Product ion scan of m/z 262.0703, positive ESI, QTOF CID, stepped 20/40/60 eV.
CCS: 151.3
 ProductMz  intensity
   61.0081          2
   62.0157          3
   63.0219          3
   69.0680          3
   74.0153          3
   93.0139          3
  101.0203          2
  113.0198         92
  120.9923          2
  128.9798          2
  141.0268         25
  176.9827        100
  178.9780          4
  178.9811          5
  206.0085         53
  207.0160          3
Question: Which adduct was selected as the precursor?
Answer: [M+H-CH3OH]+
Question: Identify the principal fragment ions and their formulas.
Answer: 206.0085 C7H6F2NO2S+; 176.9827 C6H3F2O2S+; 113.0198 C6H3F2+
Question: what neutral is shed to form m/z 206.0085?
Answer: C4H8
Question: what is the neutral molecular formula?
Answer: C12H17F2NO3S
Question: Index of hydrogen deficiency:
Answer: 4
Question: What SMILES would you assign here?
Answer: COC(CNS(=O)(=O)c1cccc(F)c1F)C(C)C
